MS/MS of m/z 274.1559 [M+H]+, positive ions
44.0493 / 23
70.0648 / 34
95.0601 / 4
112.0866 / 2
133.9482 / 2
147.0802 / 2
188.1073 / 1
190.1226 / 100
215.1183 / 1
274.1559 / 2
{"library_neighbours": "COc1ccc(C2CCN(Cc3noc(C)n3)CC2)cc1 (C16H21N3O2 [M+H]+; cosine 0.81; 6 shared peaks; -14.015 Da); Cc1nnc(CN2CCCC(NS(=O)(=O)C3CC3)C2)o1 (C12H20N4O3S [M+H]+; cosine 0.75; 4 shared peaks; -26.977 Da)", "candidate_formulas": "C7H21ClFN7O (+2.2 ppm), C15H19N3O2 (+3.3 ppm), C14H24ClNO2 (-3.4 ppm); 7 CHNOPSFCl formulas within 5 ppm", "formula": "C15H19N3O2", "fragments": "190.1226 C12H16NO+; 70.0648 C4H8N+; 44.0493 C2H6N+", "smiles": "Cc1nc(CN2CCC(c3ccc(O)cc3)CC2)no1", "name": "4-{1-[(5-methyl-1,2,4-oxadiazol-3-yl)methyl]piperidin-4-yl}phenol", "instrument": "Orbitrap ID-X", "collision_energy": "30% (normalized)"}
